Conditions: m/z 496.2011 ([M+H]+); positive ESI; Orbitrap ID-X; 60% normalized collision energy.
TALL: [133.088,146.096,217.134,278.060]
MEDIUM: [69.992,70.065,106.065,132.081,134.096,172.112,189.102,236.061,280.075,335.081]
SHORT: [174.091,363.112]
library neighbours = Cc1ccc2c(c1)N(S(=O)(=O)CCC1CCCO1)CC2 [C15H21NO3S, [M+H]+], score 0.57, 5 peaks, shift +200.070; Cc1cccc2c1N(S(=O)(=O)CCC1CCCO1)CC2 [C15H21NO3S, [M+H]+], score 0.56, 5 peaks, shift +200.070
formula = C25H29N5O4S
rdbe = 14
smiles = O=C(NCCCN1CCCc2ccccc21)c1nnc(-c2ccc(S(=O)(=O)N3CCCC3)cc2)o1
